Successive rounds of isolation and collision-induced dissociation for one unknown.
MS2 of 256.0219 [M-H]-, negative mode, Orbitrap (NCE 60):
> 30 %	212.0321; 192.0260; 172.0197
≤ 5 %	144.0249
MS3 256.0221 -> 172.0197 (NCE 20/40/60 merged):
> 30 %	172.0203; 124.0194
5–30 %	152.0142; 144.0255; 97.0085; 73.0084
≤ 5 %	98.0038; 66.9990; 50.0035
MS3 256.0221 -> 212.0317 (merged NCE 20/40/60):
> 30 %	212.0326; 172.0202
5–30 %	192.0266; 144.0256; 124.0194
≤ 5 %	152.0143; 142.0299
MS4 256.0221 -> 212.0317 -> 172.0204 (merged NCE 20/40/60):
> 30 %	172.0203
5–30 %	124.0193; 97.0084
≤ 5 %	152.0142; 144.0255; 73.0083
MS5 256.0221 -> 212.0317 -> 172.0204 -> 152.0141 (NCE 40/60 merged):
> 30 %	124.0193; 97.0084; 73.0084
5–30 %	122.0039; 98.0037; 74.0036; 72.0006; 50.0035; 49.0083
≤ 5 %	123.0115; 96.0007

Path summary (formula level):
C11H5F3NO3- -(CH2F2O2)-> C10H3FNO-
C11H5F3NO3- -(CO2)-> C10H5F3NO- -(F2H2)-> C10H3FNO- -(FH)-> C10H2NO-
- Molecular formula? C11H6F3NO3
- Propose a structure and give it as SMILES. O=C(O)c1c[nH]c2c(C(F)(F)F)cccc2c1=O
